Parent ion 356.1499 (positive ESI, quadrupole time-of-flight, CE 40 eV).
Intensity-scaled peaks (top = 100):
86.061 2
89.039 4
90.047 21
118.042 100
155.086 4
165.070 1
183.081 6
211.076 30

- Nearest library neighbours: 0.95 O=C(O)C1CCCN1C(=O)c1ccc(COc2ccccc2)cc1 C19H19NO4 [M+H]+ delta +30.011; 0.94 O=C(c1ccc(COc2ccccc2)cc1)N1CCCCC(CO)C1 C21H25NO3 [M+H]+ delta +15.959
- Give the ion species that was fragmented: [M+H]+
- Which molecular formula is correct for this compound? C20H21NO5
- What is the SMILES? O=C(O)CC1COCCN1C(=O)c1ccc(COc2ccccc2)cc1
- Which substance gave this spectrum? 2-{4-[4-(phenoxymethyl)benzoyl]morpholin-3-yl}acetic acid
